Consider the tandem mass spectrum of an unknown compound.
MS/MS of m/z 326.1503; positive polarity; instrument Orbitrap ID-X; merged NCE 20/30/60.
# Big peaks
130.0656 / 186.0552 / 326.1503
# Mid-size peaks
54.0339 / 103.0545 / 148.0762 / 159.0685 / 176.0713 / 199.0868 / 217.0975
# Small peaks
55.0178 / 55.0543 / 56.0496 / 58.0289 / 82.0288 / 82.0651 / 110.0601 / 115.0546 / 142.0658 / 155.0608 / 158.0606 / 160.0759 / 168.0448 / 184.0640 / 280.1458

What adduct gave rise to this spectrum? [M+H]+
Assigned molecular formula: C18H19N3O3
Enter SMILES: CCc1nocc1CN(C)C(=O)c1ccc2c(C)cc(=O)[nH]c2c1
